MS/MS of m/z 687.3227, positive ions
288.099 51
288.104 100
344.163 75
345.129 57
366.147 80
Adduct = [2M+H]+
Formula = C15H25N3O4S
Name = tert-butyl 2-{1-[(1-methyl-1H-pyrazol-5-yl)sulfonyl]piperidin-2-yl}acetate
Smiles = Cn1nccc1S(=O)(=O)N1CCCCC1CC(=O)OC(C)(C)C
Instrument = Bruker timsTOF Pro 2
Collision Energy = 20 eV
Ccs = 249.8
